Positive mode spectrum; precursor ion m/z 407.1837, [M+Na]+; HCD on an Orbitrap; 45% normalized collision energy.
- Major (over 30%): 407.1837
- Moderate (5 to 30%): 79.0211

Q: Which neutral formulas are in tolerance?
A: C24H24N4O (-1.4 ppm), C15H33ClN4O3S (-4.5 ppm), C12H27F2N8O2P (-4.6 ppm); 35 CHNOPSFCl formulas within 5 ppm
Q: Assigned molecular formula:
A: C24H24N4O
Q: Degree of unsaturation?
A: 15
